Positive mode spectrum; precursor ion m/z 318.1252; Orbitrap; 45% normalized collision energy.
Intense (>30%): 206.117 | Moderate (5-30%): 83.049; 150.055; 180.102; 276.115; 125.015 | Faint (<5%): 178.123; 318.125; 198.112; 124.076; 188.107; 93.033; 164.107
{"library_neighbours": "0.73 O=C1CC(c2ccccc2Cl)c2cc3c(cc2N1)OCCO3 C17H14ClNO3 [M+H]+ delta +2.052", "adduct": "[M+H]+", "neutral_mass": "317.1183", "candidate_formulas": "C18H20ClNO2 (-1.1 ppm), C9H22ClFN5O2P (-1.4 ppm), C11H20ClN7S (-3.2 ppm); 25 CHNOPSFCl formulas within 5 ppm", "formula": "C18H20ClNO2", "precursor_ion": "C18H21ClNO2+", "fragments": "276.115 C16H19ClNO+, 206.117 C12H16NO2+, 180.102 C10H14NO2+, 150.055 C8H8NO2+, 83.049 C5H7O+", "groups": "lactam; ketone; benzene ring; aryl chloride", "smiles": "CN1C(=O)CC(c2ccc(Cl)cc2)C2=C1CC(C)(C)CC2=O"}
